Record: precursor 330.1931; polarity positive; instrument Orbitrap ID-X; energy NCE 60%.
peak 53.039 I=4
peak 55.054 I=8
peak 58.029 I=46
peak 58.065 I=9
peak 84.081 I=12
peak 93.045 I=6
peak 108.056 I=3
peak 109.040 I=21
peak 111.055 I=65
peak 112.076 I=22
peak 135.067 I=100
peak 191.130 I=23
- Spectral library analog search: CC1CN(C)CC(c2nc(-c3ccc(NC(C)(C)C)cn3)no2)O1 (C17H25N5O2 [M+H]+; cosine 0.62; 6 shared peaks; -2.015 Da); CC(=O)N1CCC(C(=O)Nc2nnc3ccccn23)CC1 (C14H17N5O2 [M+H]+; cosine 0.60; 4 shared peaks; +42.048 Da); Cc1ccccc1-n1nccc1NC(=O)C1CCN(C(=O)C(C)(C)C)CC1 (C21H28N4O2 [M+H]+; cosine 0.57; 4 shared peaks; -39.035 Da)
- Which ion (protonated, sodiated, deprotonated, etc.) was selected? [M+H]+
- Formula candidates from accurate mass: C14H24FN5O3 (-1.5 ppm), C17H23N5O2 (+2.0 ppm), C14H27ClF3N3 (+3.8 ppm); 13 CHNOPSFCl formulas within 5 ppm
- Write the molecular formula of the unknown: C17H23N5O2
- Any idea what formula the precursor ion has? C17H24N5O2+
- Product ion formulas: 191.130 C10H15N4+, 135.067 C6H7N4+, 112.076 C6H10NO+, 84.081 C5H10N+, 58.029 C2H4NO+
- Give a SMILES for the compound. CNC(=O)C1(c2nc(-c3ccc(NC(C)(C)C)cn3)no2)CCC1
